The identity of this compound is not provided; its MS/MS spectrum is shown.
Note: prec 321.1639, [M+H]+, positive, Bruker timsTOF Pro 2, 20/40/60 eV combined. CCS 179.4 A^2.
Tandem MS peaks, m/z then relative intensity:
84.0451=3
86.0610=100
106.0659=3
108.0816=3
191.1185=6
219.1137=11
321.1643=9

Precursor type [M+H]+; M(neutral) = 321.1639 - 1.0073 = 320.1566 Da.
Elemental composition C17H24N2O2S (+2.4 ppm, RDBE 7), picked from 35 formulas within 10 ppm.
Peak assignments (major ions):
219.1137 C12H15N2O2+, loss of C5H10S
191.1185 C11H15N2O+, loss of C6H10OS
86.0610 C4H8NO+, loss of C13H17NOS
84.0451 C4H6NO+, loss of C13H19NOS
Q: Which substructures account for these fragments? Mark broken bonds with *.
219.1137 *Cc1cccc(NC(=O)C2COCCN2)c1
86.0610 *C1COCCN1
84.0451 *C1COCCN1
Structure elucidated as C1CCC(SCc2cccc(NC(=O)C3COCCN3)c2)C1; its formula is C17H24N2O2S.
Why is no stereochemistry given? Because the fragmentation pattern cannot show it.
